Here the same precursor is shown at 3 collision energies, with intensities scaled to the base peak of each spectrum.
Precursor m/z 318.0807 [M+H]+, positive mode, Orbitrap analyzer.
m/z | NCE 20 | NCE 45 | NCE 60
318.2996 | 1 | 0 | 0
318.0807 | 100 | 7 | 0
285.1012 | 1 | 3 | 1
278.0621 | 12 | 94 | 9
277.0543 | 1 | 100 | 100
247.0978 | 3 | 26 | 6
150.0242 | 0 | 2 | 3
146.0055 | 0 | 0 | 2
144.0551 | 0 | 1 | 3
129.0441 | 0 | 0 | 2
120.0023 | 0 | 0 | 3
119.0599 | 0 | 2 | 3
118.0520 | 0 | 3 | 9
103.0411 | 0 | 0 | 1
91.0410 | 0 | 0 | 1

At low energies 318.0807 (C17H12N5S+) dominates the spectrum; 277.0543 (C15H9N4S+) does so at high energies.
Can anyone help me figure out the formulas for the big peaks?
278.0621 C15H10N4S+, 277.0543 C15H9N4S+, 247.0978 C15H11N4+
Give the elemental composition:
C17H11N5S
Output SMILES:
N#CCSc1nc2ccccc2c2nc(-c3ccccc3)nn12
